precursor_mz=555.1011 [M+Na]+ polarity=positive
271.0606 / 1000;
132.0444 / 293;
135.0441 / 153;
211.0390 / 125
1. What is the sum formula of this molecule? C27H20N2O10
2. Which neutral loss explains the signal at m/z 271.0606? C12H9N2NaO5
3. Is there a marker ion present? 135.0441 = methylenedioxybenzyl or methoxybenzoyl
4. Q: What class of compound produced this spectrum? Benzene and substituted derivatives / Diphenylethers
5. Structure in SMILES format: COc1ccc(C(=O)OC2C=COC=C3C=C4C(=O)N(C)C(=O)C(=O)N4C32)cc1Oc1cc(C=O)ccc1O
6. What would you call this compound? Dethiosecoemestrin
7. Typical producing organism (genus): Aspergillus
8. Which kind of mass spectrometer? Orbitrap ID-X
9. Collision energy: 60% (normalized)
